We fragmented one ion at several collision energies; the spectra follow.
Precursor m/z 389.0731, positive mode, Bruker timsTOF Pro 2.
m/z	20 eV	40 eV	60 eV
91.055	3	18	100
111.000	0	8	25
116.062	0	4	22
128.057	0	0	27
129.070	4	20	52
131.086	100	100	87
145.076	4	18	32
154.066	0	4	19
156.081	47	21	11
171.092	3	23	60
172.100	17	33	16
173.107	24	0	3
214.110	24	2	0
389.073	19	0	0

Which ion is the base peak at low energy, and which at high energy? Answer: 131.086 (C10H11+) and 91.055 (C7H7+), respectively.
Q: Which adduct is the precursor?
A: [M+H]+
Q: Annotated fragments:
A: 214.110 C13H14N2O+; 173.107 C11H13N2+; 172.100 C11H12N2+; 171.092 C11H11N2+; 145.076 C9H9N2+; 131.086 C10H11+; 129.070 C10H9+; 116.062 C9H8+
Q: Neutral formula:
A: C19H17ClN2O3S
Q: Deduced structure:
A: O=S(=O)(Cc1nc(C2CCCc3ccccc32)no1)c1ccc(Cl)cc1
